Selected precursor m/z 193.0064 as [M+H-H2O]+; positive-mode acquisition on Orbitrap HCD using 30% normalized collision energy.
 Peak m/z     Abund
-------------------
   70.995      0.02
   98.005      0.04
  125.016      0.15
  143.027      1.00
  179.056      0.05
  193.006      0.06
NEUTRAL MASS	210.0099
FORMULA	C8H6N2O3S
RDBE	7
SMILES	Cc1csc2ncc(C(=O)O)c(=O)n12
